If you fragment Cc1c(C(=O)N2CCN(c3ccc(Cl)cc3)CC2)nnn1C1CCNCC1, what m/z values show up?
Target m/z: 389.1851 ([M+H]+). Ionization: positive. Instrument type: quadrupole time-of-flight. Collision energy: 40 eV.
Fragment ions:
m/z	Rel. Int.
82.066	999
84.045	232
84.081	707
108.081	208
136.076	461
138.011	136
166.042	189
193.053	204
Ion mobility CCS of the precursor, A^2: 204.0
